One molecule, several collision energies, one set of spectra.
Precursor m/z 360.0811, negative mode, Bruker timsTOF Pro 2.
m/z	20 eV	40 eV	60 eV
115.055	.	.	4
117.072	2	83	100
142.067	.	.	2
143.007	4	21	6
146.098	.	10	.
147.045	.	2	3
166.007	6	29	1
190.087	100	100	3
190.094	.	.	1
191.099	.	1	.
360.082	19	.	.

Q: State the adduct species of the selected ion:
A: [M-H]-
Q: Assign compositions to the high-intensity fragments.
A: 190.087 C11H12NO2-; 146.098 C10H12N-; 143.007 C7H5ClF-
Q: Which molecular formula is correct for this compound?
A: C19H17ClFNO3
Q: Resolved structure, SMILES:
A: OC(=O)C1CN(C(=O)Cc2c(F)cccc2Cl)CC1c1ccccc1
Q: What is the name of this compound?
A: rac-(3R,4R)-1-[2-(2-chloro-6-fluorophenyl)acetyl]-4-phenylpyrrolidine-3-carboxylic acid
